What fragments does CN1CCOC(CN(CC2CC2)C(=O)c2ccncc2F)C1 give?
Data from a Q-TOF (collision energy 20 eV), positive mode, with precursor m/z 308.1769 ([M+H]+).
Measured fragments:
+++ (>30%): m/z 114.0917, 254.1302, 308.1773
++ (5-30%): m/z 112.0762, 168.1386, 209.1087
+ (<5%): m/z 84.0813, 100.0761
